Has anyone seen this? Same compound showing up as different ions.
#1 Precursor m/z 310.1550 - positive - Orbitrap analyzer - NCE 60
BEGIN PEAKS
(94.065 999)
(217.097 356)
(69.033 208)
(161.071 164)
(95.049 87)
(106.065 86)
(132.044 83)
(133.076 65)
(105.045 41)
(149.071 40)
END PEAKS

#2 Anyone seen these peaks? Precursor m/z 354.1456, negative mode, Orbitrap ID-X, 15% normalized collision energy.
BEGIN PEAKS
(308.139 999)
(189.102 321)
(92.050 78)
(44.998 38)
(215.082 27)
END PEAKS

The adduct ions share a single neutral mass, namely 309.1477 from 310.1550 as [M+H]+, 309.1474 from 354.1456 as [M+HCOO]-.
Best-fit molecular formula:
C18H19N3O2
Major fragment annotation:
from the [M+HCOO]- precursor, 308.139 C18H18N3O2-; 92.050 C6H6N-
Putative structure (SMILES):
Cc1ccc(NC(=O)Nc2ccccc2)cc1N1CCCC1=O
